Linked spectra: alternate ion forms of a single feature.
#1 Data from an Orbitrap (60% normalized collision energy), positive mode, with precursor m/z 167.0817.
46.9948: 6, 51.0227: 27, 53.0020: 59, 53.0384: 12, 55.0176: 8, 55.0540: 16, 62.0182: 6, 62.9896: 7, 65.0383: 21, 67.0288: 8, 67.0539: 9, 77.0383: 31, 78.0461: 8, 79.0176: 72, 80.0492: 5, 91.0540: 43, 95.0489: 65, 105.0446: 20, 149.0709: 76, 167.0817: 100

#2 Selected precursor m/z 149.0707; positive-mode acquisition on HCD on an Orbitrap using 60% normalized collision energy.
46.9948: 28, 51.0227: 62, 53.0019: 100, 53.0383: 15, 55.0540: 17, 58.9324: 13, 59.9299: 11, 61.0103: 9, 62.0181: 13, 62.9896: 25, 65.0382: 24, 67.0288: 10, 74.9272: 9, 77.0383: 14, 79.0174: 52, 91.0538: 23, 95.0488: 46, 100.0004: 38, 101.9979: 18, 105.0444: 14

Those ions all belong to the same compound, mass 166.0744 from 167.0817 as [M+H]+; 166.0740 from 149.0707 as [M+H-H2O]+.
Question: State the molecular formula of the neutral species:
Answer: C8H10N2O2
Question: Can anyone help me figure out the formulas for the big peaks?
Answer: from the [M+H-H2O]+ precursor, 105.0444 C6H5N2+, 67.0288 C3H3N2+, 55.0540 C4H7+, 53.0383 C4H5+
Question: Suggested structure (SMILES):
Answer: O=C(O)c1cc2n(n1)CCCC2
